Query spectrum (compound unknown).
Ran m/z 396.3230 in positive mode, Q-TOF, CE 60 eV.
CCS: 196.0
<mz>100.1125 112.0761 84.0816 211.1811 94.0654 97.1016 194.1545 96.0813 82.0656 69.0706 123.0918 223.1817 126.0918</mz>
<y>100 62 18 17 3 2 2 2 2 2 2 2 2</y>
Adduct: [M+H]+
Formula: C22H41N3O3
Smiles: COCCC(NCC(=O)N1CCC(C(=O)N2CCCCCC2)CC1)C(C)(C)C
